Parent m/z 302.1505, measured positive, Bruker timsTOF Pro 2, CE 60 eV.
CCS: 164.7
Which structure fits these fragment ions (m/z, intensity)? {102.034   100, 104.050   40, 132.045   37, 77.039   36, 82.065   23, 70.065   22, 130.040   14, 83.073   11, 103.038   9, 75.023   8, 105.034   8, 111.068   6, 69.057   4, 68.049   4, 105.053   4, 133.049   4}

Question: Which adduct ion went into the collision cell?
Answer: [M+H]+
Question: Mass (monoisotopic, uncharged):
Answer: 301.1426
Question: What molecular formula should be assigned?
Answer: C16H19N3O3
Question: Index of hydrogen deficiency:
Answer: 9
Question: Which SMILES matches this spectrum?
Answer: CN(C)C(=O)C1CCCN1C(=O)COc1ccccc1C#N
